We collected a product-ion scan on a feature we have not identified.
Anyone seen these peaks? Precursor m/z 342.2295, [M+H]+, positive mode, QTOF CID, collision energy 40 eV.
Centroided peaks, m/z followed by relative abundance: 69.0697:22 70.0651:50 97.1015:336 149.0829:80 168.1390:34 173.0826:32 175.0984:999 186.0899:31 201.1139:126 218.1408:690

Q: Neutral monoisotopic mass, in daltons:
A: 341.2216
Q: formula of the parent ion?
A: C19H28N5O+
Q: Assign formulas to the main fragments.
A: 218.1408 C11H16N5+; 201.1139 C11H13N4+; 175.0984 C9H11N4+; 149.0829 C7H9N4+; 97.1015 C7H13+
Q: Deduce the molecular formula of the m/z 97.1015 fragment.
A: C7H13+
Q: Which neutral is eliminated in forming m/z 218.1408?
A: C8H12O
Q: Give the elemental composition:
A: C19H27N5O
Q: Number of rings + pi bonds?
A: 9
Q: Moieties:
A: amide, aniline nitrogen, piperazine, pyrazole
Q: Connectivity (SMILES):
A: C1CCCC(CC(=O)N2CCN(c3nccn4nc(C)cc34)CC2)C1
